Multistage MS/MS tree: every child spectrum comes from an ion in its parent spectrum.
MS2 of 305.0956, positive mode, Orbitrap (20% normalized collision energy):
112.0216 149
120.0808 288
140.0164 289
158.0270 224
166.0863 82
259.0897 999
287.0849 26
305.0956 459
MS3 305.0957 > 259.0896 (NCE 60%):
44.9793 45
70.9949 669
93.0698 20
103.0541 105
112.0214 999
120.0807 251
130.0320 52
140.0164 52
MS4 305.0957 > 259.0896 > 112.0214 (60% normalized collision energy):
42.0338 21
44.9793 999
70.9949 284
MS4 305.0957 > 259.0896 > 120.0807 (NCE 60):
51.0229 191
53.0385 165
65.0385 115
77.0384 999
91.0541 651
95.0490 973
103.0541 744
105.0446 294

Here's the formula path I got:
C15H17N2O3S+ -(CH2O2)-> C14H15N2OS+ -(C9H9NO)-> C5H6NS+
C15H17N2O3S+ -(CH2O2)-> C14H15N2OS+ -(C6H5NOS)-> C8H10N+
1. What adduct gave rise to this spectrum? [M+H]+
2. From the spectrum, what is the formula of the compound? C15H16N2O3S
3. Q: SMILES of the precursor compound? Cc1nc(CC(=O)NC(Cc2ccccc2)C(=O)O)cs1
4. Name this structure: EiM08-15093
